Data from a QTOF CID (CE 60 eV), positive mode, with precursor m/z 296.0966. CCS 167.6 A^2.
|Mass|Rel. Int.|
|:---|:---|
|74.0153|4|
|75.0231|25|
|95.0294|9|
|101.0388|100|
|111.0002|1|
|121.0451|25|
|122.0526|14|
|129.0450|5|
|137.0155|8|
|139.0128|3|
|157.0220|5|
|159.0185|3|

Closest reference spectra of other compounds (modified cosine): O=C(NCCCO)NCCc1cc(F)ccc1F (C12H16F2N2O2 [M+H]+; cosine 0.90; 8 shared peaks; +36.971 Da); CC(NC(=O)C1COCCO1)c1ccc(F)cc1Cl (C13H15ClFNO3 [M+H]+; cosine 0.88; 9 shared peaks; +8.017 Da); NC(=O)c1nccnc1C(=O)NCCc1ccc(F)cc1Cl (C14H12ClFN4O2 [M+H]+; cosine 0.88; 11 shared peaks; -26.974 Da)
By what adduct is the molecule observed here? [M+H]+
Assigned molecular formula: C14H15ClFN3O
Annotated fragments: 121.0451 C8H6F+, 101.0388 C8H5+, 75.0231 C6H3+
double_bond_equivalents: 8
What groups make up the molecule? secondary amine, benzene ring, aryl fluoride, aryl chloride
Annotated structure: CC(NCc1noc(C2CC2)n1)c1ccc(F)cc1Cl
